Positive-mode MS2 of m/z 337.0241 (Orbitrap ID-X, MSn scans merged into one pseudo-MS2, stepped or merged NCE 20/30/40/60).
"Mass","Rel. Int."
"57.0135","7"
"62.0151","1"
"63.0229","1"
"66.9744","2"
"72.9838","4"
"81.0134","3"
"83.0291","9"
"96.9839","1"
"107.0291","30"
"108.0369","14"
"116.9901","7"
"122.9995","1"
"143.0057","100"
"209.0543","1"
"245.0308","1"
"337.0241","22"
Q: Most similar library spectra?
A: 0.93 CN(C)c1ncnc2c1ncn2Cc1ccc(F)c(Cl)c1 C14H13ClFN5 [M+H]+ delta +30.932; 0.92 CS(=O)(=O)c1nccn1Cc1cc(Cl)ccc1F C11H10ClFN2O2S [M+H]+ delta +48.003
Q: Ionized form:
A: [M+H]+
Q: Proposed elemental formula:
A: C12H14ClFN2O2S2
Q: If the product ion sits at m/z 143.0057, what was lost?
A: C5H10N2O2S2
Q: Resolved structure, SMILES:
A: N1(S(=O)(=O)CC)CCN=C1SCc1c(F)cccc1Cl
